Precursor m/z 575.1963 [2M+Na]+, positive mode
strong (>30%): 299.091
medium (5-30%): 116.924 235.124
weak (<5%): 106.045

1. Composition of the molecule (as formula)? C13H16N4OS
2. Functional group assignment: pyridine
3. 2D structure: c1ccc(-c2nnc(NCC3CCOCC3)s2)nc1
4. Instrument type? Bruker timsTOF Pro 2
5. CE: 60 eV
6. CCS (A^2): 245.4
